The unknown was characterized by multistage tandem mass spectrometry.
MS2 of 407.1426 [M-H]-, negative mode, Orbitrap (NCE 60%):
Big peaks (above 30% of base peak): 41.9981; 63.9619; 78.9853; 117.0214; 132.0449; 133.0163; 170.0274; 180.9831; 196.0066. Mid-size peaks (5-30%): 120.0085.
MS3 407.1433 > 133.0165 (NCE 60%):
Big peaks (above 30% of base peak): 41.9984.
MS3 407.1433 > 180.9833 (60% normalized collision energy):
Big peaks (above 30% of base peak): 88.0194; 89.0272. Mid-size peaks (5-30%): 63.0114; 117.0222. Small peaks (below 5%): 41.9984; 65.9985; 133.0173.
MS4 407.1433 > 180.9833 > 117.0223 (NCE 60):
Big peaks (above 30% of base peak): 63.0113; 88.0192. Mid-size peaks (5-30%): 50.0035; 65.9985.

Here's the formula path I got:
C23H23N2O3S- -(C16H20N)-> C7H3NO3S- -(O2S)-> C7H3NO-
Q: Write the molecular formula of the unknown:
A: C23H24N2O3S
Q: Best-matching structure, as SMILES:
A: CS(=O)(=O)c1cccc(NC(=O)N2CCC(c3cccc4ccccc34)CC2)c1
